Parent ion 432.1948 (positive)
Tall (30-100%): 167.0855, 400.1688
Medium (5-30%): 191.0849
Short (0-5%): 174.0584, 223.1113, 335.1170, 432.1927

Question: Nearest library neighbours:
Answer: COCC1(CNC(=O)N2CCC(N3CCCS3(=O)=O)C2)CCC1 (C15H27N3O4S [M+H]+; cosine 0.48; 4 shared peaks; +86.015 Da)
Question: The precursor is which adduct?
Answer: [M+H]+
Question: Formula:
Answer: C22H29N3O4S
Question: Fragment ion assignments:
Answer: 400.1688 C21H26N3O3S+; 191.0849 C7H15N2O2S+; 167.0855 C13H11+
Question: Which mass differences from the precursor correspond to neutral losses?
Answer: CH4O (methanol) to 400.1688
Question: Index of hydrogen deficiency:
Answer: 10
Question: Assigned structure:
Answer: COC1(CNC(=O)NC(c2ccccc2)c2ccccc2)CCN(S(C)(=O)=O)CC1
Question: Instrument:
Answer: Orbitrap ID-X
Question: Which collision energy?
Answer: NCE 20
